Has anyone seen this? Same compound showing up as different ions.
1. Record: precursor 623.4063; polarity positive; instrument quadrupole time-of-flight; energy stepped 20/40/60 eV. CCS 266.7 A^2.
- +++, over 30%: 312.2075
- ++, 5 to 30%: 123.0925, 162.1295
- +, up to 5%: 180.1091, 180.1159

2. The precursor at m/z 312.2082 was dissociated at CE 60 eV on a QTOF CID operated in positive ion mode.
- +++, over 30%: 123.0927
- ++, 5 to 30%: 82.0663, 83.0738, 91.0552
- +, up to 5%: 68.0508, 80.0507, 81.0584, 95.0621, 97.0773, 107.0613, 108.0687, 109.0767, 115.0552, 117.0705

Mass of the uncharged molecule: 311.1995 from 623.4063 as [2M+H]+, 311.2009 from 312.2082 as [M+H]+.
Neutral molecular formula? C19H25N3O
Write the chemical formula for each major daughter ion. from the [2M+H]+ precursor, 312.2075 C19H26N3O+, 162.1295 C11H16N+, 123.0925 C7H11N2+
Structural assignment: CCC1(c2ccccc2)CN(C(=O)C(C)c2c(C)n[nH]c2C)C1
